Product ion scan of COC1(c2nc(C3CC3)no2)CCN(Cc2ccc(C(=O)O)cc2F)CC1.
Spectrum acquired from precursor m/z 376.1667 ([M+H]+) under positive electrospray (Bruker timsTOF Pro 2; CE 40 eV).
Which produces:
123.056   0.04
125.040   0.15 <C7H6FO+>
153.035   1.00 <C8H6FO2+>
163.087   0.08
182.062   0.18 <C9H9FNO2+>
234.094   0.06 <C13H13FNO2+>
266.120   0.12 <C14H17FNO3+>
344.141   0.06 <C18H19FN3O3+>
Ion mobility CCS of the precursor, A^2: 195.6
